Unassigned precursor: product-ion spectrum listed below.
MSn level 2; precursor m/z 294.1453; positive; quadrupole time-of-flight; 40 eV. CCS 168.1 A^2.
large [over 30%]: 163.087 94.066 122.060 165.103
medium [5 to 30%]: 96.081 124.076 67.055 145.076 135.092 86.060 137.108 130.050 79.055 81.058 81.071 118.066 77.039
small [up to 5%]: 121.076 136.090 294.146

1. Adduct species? [M+H]+
2. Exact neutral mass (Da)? 293.1376
3. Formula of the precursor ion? C14H20N3O4+
4. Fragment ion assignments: 165.103 C9H13N2O+; 163.087 C9H11N2O+; 145.076 C9H9N2+; 135.092 C8H11N2+; 86.060 C4H8NO+
5. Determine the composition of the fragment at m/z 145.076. C9H9N2+
6. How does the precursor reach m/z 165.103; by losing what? C5H7NO3
7. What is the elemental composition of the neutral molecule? C14H19N3O4
8. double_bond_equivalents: 7
9. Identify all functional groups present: carboxylic acid, amide, morpholine, pyrimidine
10. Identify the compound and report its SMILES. C(=O)(c1cnc(C)nc1C(C)C)N1CCOC(C(=O)O)C1
